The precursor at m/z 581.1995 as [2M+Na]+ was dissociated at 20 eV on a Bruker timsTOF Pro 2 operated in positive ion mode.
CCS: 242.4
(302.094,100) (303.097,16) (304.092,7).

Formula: C13H17N3O2S
